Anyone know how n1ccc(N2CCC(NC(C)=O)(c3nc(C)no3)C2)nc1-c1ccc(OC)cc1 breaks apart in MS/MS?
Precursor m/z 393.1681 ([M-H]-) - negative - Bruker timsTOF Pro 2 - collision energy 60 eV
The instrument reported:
dominant, above 30% of base peak: m/z 118.029 [C7H4NO-]; 185.059; 197.070; 210.068 [C12H8N3O-]
intermediate, 5-30%: m/z 158.047; 197.074; 198.068 [C11H8N3O-]; 199.076; 209.062; 212.046; 213.105 [C13H13N2O-]; 214.102; 223.060; 224.083 [C13H10N3O-]; 235.079; 241.083 [C11H9N6O-]
Collision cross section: 216.2
